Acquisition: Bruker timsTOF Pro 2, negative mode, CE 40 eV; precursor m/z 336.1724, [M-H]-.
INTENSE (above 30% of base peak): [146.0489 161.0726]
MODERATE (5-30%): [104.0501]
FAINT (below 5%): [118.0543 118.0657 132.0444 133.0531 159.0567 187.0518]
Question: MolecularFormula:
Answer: C20H23N3O2
Question: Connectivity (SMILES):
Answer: Cc1cc(C)n(CC(=O)NC(c2ccccc2)C(C)C)c(=O)c1C#N
Question: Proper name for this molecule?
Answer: 2-(3-cyano-4,6-dimethyl-2-oxo-1,2-dihydropyridin-1-yl)-N-(2-methyl-1-phenylpropyl)acetamide
